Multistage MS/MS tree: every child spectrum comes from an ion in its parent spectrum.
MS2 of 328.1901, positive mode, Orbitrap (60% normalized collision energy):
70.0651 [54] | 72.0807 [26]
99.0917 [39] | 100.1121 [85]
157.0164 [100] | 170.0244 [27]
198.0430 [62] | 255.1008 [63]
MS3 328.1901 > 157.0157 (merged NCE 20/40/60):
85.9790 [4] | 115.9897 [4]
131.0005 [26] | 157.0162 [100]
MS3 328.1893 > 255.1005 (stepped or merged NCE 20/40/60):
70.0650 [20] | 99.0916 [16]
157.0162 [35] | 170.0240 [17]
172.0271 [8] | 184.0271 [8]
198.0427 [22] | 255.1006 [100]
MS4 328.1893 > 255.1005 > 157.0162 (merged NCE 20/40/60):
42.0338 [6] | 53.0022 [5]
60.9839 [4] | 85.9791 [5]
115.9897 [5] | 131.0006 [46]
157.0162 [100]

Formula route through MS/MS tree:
C15H27ClN5O+ -(C9H21N3)-> C6H6ClN2O+
C15H27ClN5O+ -(C4H11N)-> C11H16ClN4O+ -(C5H10N2)-> C6H6ClN2O+
Q: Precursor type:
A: [M+H]+
Q: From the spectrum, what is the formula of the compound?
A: C15H26ClN5O
Q: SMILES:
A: CCN(CC)CCn1ncc(N2CCN(C)CC2)c(Cl)c1=O
